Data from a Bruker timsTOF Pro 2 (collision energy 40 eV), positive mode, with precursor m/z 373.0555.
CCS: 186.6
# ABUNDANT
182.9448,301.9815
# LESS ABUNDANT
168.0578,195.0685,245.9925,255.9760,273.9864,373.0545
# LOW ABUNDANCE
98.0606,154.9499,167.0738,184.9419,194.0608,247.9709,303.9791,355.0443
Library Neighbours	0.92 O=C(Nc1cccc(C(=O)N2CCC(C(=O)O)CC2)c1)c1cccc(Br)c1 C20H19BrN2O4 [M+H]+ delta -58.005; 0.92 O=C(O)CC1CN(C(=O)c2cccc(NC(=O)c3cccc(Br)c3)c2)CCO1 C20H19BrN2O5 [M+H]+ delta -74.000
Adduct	[M+H]+
Formula	C18H17BrN2O2
Precursor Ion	C18H18BrN2O2+
Fragments	301.9815 C14H9BrNO2+; 273.9864 C13H9BrNO+; 255.9760 C13H7BrN+; 245.9925 C12H9BrN+; 195.0685 C13H9NO+; 182.9448 C7H4BrO+; 154.9499 C6H4Br+; 98.0606 C5H8NO+
Neutral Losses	C4H9N (pyrrolidine) to 301.9815
Groups	amide, benzene ring, pyrrolidine, aryl bromide
Smiles	O=C(Nc1cccc(C(=O)N2CCCC2)c1)c1cccc(Br)c1
